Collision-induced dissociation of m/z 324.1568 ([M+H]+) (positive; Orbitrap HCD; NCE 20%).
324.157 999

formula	C16H17N7O
